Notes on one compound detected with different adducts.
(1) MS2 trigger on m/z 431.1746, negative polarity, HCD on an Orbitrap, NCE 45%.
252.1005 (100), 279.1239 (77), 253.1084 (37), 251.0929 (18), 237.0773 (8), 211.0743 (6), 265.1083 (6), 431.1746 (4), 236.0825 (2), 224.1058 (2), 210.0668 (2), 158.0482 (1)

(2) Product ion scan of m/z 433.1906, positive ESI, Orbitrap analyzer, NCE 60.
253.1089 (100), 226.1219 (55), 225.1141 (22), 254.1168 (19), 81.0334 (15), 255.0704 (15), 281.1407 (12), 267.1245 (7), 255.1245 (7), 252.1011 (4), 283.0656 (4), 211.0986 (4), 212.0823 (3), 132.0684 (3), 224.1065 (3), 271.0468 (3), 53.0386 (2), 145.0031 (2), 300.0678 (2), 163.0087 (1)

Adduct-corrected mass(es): 432.1819 from 431.1746 as [M-H]-, 432.1833 from 433.1906 as [M+H]+.
Formula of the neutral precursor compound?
C21H28N4O4S
Which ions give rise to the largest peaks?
from the [M-H]- precursor, 279.1239 C16H15N4O-, 265.1083 C15H13N4O-, 253.1084 C14H13N4O-, 251.0929 C14H11N4O-
Structural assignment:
COCCOc1cc2nccc(Nc3n[nH]c(C)c3C)c2cc1S(=O)(=O)C(C)(C)C
Which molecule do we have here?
RIP2 kinase inhibitor 2
